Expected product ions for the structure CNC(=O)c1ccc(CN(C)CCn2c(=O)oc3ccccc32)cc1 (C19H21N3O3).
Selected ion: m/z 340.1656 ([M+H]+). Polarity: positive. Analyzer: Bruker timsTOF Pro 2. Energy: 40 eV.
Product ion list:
91.054:2[C7H7+] 105.070:2[C8H9+] 107.049:2[C7H7O+] 118.041:2 119.073:6[C8H9N+] 120.081:100[C8H10N+] 148.076:37[C9H10NO+] 162.055:2[C9H8NO2+]
Collision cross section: 177.2
